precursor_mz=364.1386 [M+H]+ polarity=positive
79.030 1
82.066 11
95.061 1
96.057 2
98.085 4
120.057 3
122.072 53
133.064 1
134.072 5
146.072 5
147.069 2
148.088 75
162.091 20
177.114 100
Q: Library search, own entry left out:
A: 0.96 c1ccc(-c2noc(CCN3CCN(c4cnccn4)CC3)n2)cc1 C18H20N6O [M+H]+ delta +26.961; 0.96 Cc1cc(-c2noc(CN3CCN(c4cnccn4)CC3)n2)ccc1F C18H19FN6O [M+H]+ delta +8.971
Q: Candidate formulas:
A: C17H16F3N5O (+1.7 ppm), C13H25Cl2F2N3O2 (+5.9 ppm), C12H27FNO6PS (+9.0 ppm), C16H24Cl2FN3O (+9.0 ppm); 85 CHNOPSFCl formulas within 10 ppm
Q: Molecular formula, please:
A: C17H16F3N5O
Q: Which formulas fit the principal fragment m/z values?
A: 98.085 C5H10N2+, 82.066 C5H8N+
Q: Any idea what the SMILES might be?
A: FC(F)(F)c1ccc2oc(CN3CCN(c4cnccn4)CC3)nc2c1
Q: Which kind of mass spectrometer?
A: Bruker timsTOF Pro 2
Q: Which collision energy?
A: 40 eV
Q: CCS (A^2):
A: 187.9
